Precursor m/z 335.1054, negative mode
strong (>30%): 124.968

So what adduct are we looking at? [M-H]-. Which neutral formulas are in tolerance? C14H19F3N2O2S (+2.2 ppm), C14H17ClN6O2 (+7.5 ppm), C11H21Cl2F3N4 (+9.3 ppm); 81 CHNOPSFCl formulas within 10 ppm. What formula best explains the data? C14H19F3N2O2S. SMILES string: Cc1nc(C(F)(F)F)c(CN2C(C)CCC(C(=O)O)C2C)s1. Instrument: Bruker timsTOF Pro 2. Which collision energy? 60 eV. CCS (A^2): 176.8.
